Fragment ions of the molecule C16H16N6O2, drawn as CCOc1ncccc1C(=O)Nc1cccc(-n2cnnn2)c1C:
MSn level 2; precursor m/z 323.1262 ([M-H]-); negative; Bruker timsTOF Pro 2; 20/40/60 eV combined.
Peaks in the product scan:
94.030|52 119.025|5 129.046|5 144.057|21 145.065|70 146.073|53 156.057|3 172.052|100 221.082|3 222.067|5 238.086|8 249.079|56 266.081|12 267.090|30 295.121|52 323.127|44
CCS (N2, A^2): 179.8
